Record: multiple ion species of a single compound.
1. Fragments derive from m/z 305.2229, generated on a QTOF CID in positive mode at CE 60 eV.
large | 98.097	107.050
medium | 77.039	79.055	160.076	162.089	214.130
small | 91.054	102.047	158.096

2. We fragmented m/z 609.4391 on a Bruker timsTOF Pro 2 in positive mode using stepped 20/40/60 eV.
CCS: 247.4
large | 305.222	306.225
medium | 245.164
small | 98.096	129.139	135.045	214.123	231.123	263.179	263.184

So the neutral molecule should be 304.2156 from 305.2229 as [M+H]+; 304.2159 from 609.4391 as [2M+H]+.
- Determine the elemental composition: C18H28N2O2
- Key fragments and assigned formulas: from the [M+H]+ precursor, 160.076 C10H10NO+, 107.050 C7H7O+, 98.097 C6H12N+, 79.055 C6H7+, 77.039 C6H5+
- Any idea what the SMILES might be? CNCC1CCCN(C(=O)Cc2ccccc2OC(C)C)C1
